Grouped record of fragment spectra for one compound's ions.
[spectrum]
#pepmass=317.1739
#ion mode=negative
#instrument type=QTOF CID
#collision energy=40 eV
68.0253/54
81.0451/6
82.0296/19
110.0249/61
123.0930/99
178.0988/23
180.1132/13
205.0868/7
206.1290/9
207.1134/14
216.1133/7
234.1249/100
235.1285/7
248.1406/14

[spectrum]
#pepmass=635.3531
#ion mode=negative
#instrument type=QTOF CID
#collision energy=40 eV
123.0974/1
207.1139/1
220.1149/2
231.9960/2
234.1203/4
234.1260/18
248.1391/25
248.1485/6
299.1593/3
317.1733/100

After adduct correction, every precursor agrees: 318.1812 from 317.1739 as [M-H]-, 318.1802 from 635.3531 as [2M-H]-.
formula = C15H22N6O2
fragments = from the [M-H]- precursor, 234.1249 C12H16N3O2-, 178.0988 C9H12N3O-, 123.0930 C7H11N2-, 110.0249 C5H4NO2-, 68.0253 C2H2N3-
smiles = CC(C)(C)c1cc(C(=O)N2CCC(O)(Cn3ccnn3)C2)[nH]n1
